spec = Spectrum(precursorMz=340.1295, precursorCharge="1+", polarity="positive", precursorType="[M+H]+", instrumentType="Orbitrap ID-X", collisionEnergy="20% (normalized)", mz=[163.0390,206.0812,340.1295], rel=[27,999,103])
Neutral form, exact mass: 339.1219. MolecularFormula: C18H17N3O4. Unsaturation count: 12. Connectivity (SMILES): COC(=O)c1ccc(C(=O)NCCn2cc(-c3ccco3)cn2)cc1.
